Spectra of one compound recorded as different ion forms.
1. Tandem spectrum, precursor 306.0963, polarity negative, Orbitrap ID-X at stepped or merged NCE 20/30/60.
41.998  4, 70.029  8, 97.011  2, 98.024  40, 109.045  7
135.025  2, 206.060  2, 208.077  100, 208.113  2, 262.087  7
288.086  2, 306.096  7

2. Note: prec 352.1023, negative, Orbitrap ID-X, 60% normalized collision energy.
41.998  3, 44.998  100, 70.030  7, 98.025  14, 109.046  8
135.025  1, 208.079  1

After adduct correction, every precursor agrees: 307.1036 from 306.0963 as [M-H]-, 307.1041 from 352.1023 as [M+HCOO]-.
What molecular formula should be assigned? C16H18FNO2S
Interpreted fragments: from the [M+HCOO]- precursor, 109.046 C7H6F-; 98.025 C4H4NO2-; 70.030 C3H4NO-
Enter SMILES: CC(O)(CNC(=O)Cc1ccc(F)cc1)Cc1ccsc1
